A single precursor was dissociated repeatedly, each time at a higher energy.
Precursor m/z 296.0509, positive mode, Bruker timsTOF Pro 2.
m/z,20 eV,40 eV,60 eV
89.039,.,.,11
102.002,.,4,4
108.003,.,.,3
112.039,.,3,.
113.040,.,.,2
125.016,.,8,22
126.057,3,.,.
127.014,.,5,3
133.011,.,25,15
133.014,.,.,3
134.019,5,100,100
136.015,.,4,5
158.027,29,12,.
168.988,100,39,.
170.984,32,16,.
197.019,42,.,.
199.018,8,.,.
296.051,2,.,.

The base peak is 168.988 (C8H6ClS+) when the collision energy is low and 134.019 (C8H6S+) when it is high.
Ionized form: [M+H-CH3OH]+
What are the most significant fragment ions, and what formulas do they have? 197.019 C10H10ClS+; 168.988 C8H6ClS+; 158.027 C6H8NO2S+; 134.019 C8H6S+; 133.011 C8H5S+; 125.016 C7H6Cl+; 89.039 C7H5+
Chemical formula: C15H18ClNO3S
Structure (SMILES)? COC(=O)CCC(=O)N1CCSCC1c1ccc(Cl)cc1
Structure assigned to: methyl 4-[3-(4-chlorophenyl)thiomorpholin-4-yl]-4-oxobutanoate
